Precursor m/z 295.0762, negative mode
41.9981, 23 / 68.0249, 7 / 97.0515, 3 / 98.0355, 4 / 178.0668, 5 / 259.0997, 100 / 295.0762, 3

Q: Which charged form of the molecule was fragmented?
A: [M+Cl]-
Q: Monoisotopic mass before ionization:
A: 260.1073
Q: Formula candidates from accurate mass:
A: C13H21FS2 (-0.3 ppm), C13H13FN4O (-2.1 ppm), C16H12N4 (+2.3 ppm), C8H13F5N4 (+2.9 ppm), C8H16N6O2S (+4.8 ppm); 10 CHNOPSFCl formulas within 5 ppm
Q: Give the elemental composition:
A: C13H13FN4O
Q: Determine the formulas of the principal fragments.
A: 259.0997 C13H12FN4O-; 178.0668 C10H9FNO-; 68.0249 C2H2N3-; 41.9981 CNO-
Q: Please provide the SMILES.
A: O=C(NCc1ncn[nH]1)C1CC1c1ccc(F)cc1
Q: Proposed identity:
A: (1R,2R)-2-(4-fluorophenyl)-N-[(4H-1,2,4-triazol-3-yl)methyl]cyclopropane-1-carboxamide
Q: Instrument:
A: Orbitrap ID-X
Q: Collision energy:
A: stepped or merged NCE 15/20/60
